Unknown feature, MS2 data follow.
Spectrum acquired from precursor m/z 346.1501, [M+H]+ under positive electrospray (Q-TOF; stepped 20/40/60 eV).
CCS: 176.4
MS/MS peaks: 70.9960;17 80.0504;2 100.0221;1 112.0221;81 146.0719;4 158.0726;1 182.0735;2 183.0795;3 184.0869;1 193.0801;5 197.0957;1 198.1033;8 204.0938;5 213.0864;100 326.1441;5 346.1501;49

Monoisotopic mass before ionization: 345.1423. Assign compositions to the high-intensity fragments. 326.1441 C17H20N5S+, 213.0864 C10H14FN2S+, 204.0938 C11H11FN3+, 198.1033 C12H12N3+, 193.0801 C10H13N2S+, 183.0795 C11H9N3+, 146.0719 C8H8N3+, 112.0221 C5H6NS+. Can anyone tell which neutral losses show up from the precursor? FH (hydrogen fluoride) to 326.1441. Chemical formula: C17H20FN5S. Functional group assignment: tertiary amine, aniline nitrogen, nitrile, pyridine, pyrrolidine, thiazole. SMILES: Cc1nc(CN2CC(F)CC2CN(C)c2ncccc2C#N)cs1.
